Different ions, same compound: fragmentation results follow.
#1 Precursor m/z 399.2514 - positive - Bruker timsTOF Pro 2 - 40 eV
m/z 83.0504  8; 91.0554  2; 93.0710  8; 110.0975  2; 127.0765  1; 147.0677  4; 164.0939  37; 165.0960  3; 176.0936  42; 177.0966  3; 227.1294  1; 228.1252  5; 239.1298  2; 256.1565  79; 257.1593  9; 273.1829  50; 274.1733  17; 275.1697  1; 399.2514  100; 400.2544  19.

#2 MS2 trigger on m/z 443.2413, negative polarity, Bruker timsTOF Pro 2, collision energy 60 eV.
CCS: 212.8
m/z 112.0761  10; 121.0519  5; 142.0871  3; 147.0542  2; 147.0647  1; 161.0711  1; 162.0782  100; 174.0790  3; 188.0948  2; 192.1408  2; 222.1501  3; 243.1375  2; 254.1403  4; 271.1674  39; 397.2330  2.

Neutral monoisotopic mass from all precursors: 398.2441 from 399.2514 as [M+H]+; 398.2431 from 443.2413 as [M+HCOO]-.
{"formula": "C21H30N6O2", "fragments": "from the [M+H]+ precursor, 273.1829 C14H21N6+; 256.1565 C14H18N5+; 176.0936 C8H10N5+; 164.0939 C7H10N5+; 83.0504 C5H7O+", "smiles": "Cc1nc(N2CCC3(NC(=O)CC4CCOCC4)CCCC23)c2cnn(C)c2n1"}
